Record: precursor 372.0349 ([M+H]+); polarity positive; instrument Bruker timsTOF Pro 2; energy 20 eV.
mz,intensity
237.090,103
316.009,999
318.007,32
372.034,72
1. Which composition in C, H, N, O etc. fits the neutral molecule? C17H14BrN3O2
2. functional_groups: amide, benzene ring, aryl bromide
3. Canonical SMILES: CCC(=O)Nc1cc(Br)ccc1-c1nc2ccccc2nc1O
4. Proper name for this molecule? N-[5-bromo-2-(3-hydroxyquinoxalin-2-yl)phenyl]propanamide
